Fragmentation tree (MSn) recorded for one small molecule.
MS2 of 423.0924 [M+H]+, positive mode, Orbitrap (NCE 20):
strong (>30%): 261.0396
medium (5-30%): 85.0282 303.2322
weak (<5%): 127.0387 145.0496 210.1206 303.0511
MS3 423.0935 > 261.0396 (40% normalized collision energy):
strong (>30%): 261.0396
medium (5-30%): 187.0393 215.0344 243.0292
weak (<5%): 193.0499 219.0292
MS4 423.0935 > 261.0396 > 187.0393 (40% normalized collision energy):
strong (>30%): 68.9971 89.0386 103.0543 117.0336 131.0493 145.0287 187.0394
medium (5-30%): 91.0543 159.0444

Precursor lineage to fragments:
C19H19O11+ -(C6H10O5)-> C13H9O6+
Question: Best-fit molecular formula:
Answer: C19H18O11
Question: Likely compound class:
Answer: 1-benzopyrans
Question: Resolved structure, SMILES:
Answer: O=c1c2c(O)cc(OC3OC(CO)C(O)C(O)C3O)cc2oc2c(O)ccc(O)c12
